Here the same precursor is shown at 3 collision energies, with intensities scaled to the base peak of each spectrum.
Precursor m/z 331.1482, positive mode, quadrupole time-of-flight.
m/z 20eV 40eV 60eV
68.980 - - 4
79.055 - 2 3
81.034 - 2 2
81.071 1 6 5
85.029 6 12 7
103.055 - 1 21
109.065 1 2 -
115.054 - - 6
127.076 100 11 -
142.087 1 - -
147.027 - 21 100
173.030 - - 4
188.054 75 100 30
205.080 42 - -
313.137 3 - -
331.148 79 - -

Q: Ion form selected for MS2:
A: [M+H]+
Q: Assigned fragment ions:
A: 205.080 C11H13N2S+; 188.054 C11H10NS+; 127.076 C7H11O2+; 85.029 C4H5O2+
Q: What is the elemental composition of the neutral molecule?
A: C18H22N2O2S
Q: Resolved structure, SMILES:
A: Cc1nc(-c2cccc(CNC(=O)CCC3CCCO3)c2)cs1
